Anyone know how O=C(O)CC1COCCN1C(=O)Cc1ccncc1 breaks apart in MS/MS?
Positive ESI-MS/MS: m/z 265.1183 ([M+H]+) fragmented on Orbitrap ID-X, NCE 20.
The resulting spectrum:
<mass_to_charge>120.044 130.050 146.081 205.097 265.119</mass_to_charge>
<i>0.36 0.03 0.03 0.04 1.00</i>
